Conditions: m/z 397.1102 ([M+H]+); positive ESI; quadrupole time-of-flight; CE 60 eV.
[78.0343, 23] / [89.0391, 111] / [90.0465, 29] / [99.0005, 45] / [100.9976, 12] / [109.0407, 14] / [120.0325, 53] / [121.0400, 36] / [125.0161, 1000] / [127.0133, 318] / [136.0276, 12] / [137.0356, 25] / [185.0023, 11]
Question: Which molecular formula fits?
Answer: C17H21ClN4O3S
Question: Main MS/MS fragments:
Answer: 125.0161 C5H5N2S+; 121.0400 C6H5N2O+; 89.0391 C7H5+
Question: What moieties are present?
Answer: sulfonamide; urea; benzene ring; pyridine; aryl chloride
Question: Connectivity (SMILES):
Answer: CCN(Cc1cccc(Cl)c1)C(=O)Nc1ccc(S(=O)(=O)N(C)C)cn1
